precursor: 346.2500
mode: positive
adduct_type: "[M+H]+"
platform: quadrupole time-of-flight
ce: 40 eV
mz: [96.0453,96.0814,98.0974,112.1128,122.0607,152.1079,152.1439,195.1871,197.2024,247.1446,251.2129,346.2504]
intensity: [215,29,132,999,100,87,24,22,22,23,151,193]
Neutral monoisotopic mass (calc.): 345.2416. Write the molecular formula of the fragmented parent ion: C20H32N3O2+. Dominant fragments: 251.2129 C15H27N2O+, 152.1079 C9H14NO+, 122.0607 C7H8NO+, 112.1128 C7H14N+, 98.0974 C6H12N+, 96.0453 C5H6NO+. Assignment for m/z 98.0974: C6H12N+. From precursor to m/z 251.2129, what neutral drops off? C5H5NO. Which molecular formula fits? C20H31N3O2. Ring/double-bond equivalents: 7. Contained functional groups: amide; tertiary amine; pyridine; piperidine. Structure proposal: CC1CCN(CC2CCCN(C(=O)C(C)Oc3cccnc3)C2)CC1.
